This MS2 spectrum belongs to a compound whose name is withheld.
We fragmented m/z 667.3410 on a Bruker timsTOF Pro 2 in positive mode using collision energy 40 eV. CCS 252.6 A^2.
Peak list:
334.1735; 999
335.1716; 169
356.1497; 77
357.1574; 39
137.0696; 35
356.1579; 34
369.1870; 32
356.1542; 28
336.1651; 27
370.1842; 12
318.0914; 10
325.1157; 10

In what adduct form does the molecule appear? [2M+H]+. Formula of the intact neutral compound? C18H21F2N3O. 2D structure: Cc1nn(C)c(C)c1C(=O)NCC1(c2c(F)cccc2F)CCC1. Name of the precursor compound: N-{[1-(2,6-difluorophenyl)cyclobutyl]methyl}-1,3,5-trimethyl-1H-pyrazole-4-carboxamide.
